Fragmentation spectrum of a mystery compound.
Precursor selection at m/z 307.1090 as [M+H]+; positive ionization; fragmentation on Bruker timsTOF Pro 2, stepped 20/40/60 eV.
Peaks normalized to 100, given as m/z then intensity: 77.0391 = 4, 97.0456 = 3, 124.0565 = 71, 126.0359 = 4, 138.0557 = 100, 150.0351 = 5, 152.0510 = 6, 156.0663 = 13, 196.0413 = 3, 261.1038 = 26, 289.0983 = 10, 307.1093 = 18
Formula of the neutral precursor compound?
C15H15FN2O4
Structure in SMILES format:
CC(C)c1cc(C(=O)Nc2ccc(CC(=O)O)c(F)c2)no1
